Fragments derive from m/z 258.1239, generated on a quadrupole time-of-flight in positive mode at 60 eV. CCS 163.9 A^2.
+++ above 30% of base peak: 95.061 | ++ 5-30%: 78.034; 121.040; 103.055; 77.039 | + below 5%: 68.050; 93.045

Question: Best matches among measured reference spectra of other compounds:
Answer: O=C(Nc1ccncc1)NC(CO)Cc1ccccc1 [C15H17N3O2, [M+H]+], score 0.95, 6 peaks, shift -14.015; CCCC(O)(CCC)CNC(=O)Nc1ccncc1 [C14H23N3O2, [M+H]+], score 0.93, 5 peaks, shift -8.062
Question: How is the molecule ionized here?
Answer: [M+H]+
Question: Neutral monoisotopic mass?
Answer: 257.1164
Question: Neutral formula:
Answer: C14H15N3O2
Question: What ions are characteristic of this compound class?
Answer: 77.039 = phenyl
Question: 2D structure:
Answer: O=C(Nc1ccncc1)NC(CO)c1ccccc1
